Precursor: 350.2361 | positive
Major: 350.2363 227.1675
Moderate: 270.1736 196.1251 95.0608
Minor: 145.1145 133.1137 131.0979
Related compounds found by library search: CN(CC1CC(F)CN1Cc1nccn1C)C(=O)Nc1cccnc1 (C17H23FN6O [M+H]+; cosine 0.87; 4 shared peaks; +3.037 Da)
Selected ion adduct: [M+H]+
What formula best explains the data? C18H28FN5O
In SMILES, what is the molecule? CN(CC1CC(F)CN1Cc1ccnn1C)C(=O)NC1C=CCCC1
Instrument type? Bruker timsTOF Pro 2
CE: 20 eV
CCS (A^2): 183.5
